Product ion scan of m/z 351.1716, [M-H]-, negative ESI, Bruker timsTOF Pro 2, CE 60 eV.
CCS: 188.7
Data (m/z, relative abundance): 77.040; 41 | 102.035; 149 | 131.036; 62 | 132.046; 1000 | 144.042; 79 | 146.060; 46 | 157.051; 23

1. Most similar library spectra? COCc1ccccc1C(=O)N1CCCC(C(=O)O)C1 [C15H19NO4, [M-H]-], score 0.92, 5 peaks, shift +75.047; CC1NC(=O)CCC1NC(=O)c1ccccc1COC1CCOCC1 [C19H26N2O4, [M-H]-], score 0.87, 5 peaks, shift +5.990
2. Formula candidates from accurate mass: C21H24N2O3 (+0.5 ppm), C18H28ClF3O (+2.3 ppm), C19H29O4P (-4.2 ppm); 47 CHNOPSFCl formulas within 10 ppm
3. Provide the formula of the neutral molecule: C21H24N2O3
4. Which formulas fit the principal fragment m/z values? 144.042 C9H6NO-; 132.046 C8H6NO-; 102.035 C7H4N-
5. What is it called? 2-(methoxymethyl)-N-{[(2R,3S)-1-methyl-5-oxo-2-phenylpyrrolidin-3-yl]methyl}benzamide
6. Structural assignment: COCc1ccccc1C(=O)NCC1CC(=O)N(C)C1c1ccccc1
